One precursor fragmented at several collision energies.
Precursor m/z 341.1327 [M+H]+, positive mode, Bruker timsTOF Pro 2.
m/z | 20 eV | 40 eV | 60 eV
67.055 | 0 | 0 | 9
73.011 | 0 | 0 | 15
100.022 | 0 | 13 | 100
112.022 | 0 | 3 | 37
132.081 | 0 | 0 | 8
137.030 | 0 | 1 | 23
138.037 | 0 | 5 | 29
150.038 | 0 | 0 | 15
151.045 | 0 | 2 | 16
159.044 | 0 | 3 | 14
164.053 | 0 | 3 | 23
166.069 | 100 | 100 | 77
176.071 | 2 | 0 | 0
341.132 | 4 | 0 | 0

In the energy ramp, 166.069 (C9H12NS+) starts as the base peak and 100.022 (C4H6NS+) ends as it.
1. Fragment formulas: 166.069 C9H12NS+; 164.053 C9H10NS+; 159.044 C10H7O2+; 151.045 C8H9NS+; 150.038 C8H8NS+; 138.037 C7H8NS+; 137.030 C7H7NS+; 112.022 C5H6NS+
2. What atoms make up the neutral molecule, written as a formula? C19H20N2O2S
3. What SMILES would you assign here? Cc1csc(C2(NC(=O)c3oc4ccccc4c3C)CCCC2)n1
